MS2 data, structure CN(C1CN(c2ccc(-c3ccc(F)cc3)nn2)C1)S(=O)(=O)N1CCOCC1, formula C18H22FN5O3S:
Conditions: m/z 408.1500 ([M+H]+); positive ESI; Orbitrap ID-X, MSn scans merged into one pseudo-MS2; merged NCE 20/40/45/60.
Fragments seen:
56.049[0.04] C3H6N+, 57.057[0.07] C3H7N+, 70.065[0.04] C4H8N+, 75.023[0.05] C6H3+, 93.045[0.07], 95.029[0.03] C6H4F+, 100.075[0.18], 113.040[0.12], 123.035[0.17], 124.056[0.02], 133.045[0.03], 146.040[0.04], 173.051[0.19] C10H6FN2+, 175.067[0.03] C10H8FN2+, 202.077[0.63] C11H9FN3+, 214.077[0.43] C12H9FN3+, 215.085[0.04], 228.093[0.28] C13H11FN3+, 257.120[0.02] C14H14FN4+, 408.149[1.00] C18H23FN5O3S+
